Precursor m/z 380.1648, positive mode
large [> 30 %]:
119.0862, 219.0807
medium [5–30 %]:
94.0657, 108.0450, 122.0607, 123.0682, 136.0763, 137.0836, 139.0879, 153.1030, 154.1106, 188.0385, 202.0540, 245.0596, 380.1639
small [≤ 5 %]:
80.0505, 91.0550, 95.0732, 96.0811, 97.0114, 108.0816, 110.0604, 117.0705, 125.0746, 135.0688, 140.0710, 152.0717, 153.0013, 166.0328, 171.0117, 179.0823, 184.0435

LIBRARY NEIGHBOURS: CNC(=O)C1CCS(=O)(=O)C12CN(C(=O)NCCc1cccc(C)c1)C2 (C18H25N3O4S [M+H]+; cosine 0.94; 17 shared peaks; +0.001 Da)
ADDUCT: [M+H]+
NEUTRAL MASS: 379.1566
CANDIDATE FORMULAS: C18H25N3O4S (+2.5 ppm), C12H25ClF3N5O3 (-6.0 ppm), C9H24F3N9S2 (+7.1 ppm); 83 CHNOPSFCl formulas within 10 ppm
FORMULA: C18H25N3O4S
PRECURSOR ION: C18H26N3O4S+
FRAGMENTS: 202.0540 C8H12NO3S+; 123.0682 C7H9NO+; 122.0607 C7H8NO+; 119.0862 C9H11+; 108.0450 C6H6NO+
SMILES: CCc1cccc(CNC(=O)N2CC3(C2)C(C(=O)NC)CCS3(=O)=O)c1
INSTRUMENT: Bruker timsTOF Pro 2
COLLISION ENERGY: stepped 20/40/60 eV
CCS: 192.1
